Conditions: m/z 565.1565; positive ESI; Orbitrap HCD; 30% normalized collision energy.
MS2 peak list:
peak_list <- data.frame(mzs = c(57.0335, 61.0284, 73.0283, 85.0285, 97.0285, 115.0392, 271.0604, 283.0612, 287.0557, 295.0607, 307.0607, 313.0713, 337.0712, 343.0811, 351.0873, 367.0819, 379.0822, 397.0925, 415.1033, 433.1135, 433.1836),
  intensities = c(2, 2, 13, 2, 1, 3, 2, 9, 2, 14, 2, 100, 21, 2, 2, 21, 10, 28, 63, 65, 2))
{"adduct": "[M+H]+", "neutral_mass": "564.1479", "fragments": "433.1135 C21H21O10+; 415.1033 C21H19O9+; 313.0713 C17H13O6+", "neutral_losses": "C5H8O4 (an anhydropentose) to 433.1135", "formula": "C26H28O14", "groups": "phenol, alcohol, glycoside, benzene ring", "smiles": "O=c1c(-c2ccc(O)cc2)coc2c(C3OC(CO)C(O)C(OC4OCC(O)C(O)C4O)C3O)c(O)cc(O)c12"}
